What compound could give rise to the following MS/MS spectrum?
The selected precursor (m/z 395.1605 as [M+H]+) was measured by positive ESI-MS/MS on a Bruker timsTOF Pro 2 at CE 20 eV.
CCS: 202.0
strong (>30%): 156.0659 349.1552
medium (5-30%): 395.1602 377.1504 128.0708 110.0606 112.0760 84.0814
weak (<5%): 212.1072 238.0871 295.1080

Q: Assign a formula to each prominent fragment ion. 377.1504 C22H21N2O4+; 349.1552 C21H21N2O3+; 156.0659 C7H10NO3+; 128.0708 C6H10NO2+; 110.0606 C6H8NO+. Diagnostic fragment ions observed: 84.0814 = tetrahydropyridinium (piperidine type). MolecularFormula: C22H22N2O5. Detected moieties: carboxylic acid, amide, benzene ring, piperidine. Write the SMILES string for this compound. O=C(Nc1cccc(-c2ccc3c(c2)CCO3)c1)C(=O)N1CCC(C(=O)O)CC1.
